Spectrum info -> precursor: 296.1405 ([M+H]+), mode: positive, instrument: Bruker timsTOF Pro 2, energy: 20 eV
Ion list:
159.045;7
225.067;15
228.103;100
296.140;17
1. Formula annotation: C17H17N3O2
2. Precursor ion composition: C17H18N3O2+
3. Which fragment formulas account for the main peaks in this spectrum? 228.103 C14H14NO2+; 225.067 C13H9N2O2+; 159.045 C10H7O2+
4. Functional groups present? amide; benzene ring; pyrrolidine; furan; pyrazole
5. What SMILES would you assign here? O=C(c1oc2ccccc2c1Cn1cccn1)N1CCCC1
